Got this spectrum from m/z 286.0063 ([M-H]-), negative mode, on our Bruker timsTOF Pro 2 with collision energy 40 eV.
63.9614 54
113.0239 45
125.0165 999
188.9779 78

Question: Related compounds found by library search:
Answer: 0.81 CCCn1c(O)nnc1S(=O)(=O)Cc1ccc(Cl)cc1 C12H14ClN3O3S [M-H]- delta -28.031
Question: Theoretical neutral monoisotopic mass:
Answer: 287.0131
Question: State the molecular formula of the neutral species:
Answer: C10H10ClN3O3S
Question: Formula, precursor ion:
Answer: C10H9ClN3O3S-
Question: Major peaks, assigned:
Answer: 188.9779 C7H6ClO2S-; 125.0165 C7H6Cl-; 63.9614 O2S-
Question: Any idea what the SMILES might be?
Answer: Cn1c(O)nnc1S(=O)(=O)Cc1ccc(Cl)cc1
